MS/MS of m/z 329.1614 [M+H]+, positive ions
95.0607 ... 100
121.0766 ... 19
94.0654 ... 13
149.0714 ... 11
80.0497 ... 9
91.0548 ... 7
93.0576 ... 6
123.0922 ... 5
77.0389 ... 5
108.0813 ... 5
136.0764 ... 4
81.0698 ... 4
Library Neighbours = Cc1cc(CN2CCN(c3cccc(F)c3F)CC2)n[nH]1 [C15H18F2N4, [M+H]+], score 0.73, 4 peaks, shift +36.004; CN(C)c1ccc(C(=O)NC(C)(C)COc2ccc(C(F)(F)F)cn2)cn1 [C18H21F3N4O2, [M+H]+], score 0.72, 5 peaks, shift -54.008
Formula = C17H20N4O3
Fragments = 121.0766 C7H9N2+, 95.0607 C5H7N2+, 94.0654 C6H8N+
Smiles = Cn1cc(CC2CC(=O)N(Cc3noc4c3CCCC4)C2=O)cn1
Instrument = Bruker timsTOF Pro 2
Collision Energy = 60 eV
Ccs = 174.8
